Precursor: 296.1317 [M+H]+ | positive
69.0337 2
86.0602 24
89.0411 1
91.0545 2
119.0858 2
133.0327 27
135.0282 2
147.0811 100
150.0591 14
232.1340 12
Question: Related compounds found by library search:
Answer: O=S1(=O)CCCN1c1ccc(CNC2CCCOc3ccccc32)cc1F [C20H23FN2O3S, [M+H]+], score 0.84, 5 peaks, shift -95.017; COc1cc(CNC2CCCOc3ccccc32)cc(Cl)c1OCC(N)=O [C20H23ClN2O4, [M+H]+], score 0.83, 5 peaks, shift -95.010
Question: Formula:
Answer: C15H21NO3S
Question: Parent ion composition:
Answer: C15H22NO3S+
Question: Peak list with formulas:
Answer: 232.1340 C14H18NO2+, 150.0591 C5H12NO2S+, 147.0811 C10H11O+, 133.0327 C5H9O2S+, 86.0602 C4H8NO+
Question: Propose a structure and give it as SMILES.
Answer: CC(CS(C)=O)C(=O)NC1CCCOc2ccccc21
Question: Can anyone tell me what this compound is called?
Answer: 3-methanesulfinyl-2-methyl-N-(2,3,4,5-tetrahydro-1-benzoxepin-5-yl)propanamide
Question: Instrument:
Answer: Bruker timsTOF Pro 2
Question: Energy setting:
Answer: 20 eV
Question: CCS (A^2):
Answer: 168.4
